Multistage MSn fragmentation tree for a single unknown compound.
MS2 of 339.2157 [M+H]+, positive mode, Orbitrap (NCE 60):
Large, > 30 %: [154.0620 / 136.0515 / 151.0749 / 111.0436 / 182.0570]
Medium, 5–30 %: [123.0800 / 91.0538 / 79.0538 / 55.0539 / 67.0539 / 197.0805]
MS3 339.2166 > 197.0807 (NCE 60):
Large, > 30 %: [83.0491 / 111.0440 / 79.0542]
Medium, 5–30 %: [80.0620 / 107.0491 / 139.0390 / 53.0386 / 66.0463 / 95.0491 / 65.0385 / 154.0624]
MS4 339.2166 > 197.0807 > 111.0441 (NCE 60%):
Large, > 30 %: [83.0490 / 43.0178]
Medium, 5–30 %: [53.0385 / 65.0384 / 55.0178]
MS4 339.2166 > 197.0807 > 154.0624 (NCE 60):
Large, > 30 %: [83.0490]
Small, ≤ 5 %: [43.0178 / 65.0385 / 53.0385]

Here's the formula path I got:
C19H31O5+ -(C9H18O)-> C10H13O4+ -(C4H6O2)-> C6H7O2+
C19H31O5+ -(C9H18O)-> C10H13O4+ -(C2H3O)-> C8H10O3+
Question: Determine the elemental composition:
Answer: C19H30O5
Question: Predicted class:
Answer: Prenol lipids / Quinone and hydroquinone lipids
Question: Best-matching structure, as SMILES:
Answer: COC1=C(OC)C(=O)C(CCCCCCCCCCO)=C(C)C1=O
Question: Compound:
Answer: idebenone
